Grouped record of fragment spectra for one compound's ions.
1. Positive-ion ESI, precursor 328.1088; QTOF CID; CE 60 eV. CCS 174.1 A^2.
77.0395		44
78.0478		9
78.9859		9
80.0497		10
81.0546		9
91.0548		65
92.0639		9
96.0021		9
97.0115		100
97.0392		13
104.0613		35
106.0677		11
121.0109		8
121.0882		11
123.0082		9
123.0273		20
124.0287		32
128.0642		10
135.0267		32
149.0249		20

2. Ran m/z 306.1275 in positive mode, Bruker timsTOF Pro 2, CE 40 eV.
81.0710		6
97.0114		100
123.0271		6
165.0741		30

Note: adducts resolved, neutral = 305.1196 from 328.1088 as [M+Na]+, 305.1202 from 306.1275 as [M+H]+.
Formula: C15H19N3O2S
Fragments: from the [M+H]+ precursor, 165.0741 C10H13S+; 123.0271 C7H7S+; 97.0114 C5H5S+; 81.0710 C6H9+
Smiles: CN(Cc1ncon1)C(=O)C1(c2cccs2)CCCCC1
